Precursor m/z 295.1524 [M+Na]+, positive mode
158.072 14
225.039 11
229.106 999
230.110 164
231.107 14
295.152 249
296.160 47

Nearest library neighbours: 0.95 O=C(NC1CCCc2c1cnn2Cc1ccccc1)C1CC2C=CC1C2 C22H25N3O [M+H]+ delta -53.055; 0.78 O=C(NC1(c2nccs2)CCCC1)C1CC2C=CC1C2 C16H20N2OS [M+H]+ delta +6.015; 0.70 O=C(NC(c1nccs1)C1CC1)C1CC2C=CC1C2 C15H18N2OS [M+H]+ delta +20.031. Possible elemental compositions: C15H20N4O (-2.0 ppm), C14H24O5 (+3.0 ppm), C7H22ClFN8 (-3.0 ppm); 11 CHNOPSFCl formulas within 10 ppm. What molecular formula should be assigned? C15H20N4O. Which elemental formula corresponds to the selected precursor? C15H20N4NaO+. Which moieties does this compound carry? amide; pyrrolidine. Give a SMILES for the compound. C1(Cn2ccnn2)CCCN1C(=O)C1CC2C=CC1C2. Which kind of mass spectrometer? Bruker timsTOF Pro 2. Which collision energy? 20 eV. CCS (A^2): 165.8.
